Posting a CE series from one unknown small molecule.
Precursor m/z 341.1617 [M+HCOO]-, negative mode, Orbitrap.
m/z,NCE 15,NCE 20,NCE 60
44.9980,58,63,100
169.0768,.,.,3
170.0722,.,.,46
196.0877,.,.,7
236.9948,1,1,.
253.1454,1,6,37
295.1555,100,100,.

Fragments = 295.1555 C17H19N4O-; 253.1454 C15H17N4-; 170.0722 C10H8N3-
Formula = C17H20N4O
Smiles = CC(=O)N1CCC(Nc2cc(-c3ccccc3)ncn2)CC1
